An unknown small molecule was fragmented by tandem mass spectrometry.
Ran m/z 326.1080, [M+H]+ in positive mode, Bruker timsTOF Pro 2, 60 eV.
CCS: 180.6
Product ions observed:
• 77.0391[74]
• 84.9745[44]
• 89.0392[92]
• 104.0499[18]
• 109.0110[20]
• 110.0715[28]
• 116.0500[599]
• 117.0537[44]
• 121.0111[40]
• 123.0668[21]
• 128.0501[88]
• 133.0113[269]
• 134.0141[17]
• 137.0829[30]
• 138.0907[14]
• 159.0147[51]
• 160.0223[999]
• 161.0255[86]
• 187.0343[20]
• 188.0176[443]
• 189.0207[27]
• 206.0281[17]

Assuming [M+H]+, subtracting the adduct gives 326.1080 - 1.0073 = 325.1007 Da for the neutral.
Accurate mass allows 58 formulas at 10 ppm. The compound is C16H15N5OS (+3.1 ppm, 12 rings plus double bonds).
Explaining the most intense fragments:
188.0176 C10H6NOS+, loss of C6H10N4
160.0223 C9H6NS+, loss of C7H10N4O
159.0147 C9H5NS+, loss of C7H11N4O
77.0391 C6H5+, loss of C10H11N5OS; phenyl
Annotation: Cc1nnc2n1CCN(C(=O)c1csc(-c3ccccc3)n1)C2, C16H15N5OS
